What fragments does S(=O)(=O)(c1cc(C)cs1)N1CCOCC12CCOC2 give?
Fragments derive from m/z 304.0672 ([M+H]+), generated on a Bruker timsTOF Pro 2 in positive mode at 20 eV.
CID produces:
{"peak_list": [[204.0155, 999], [83.0501, 645], [160.9735, 478], [234.0263, 64], [304.0681, 60], [126.0923, 50], [111.0273, 29], [276.0362, 23], [178.0180, 23], [98.0610, 21], [113.0065, 20]]}
Collision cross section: 158.7
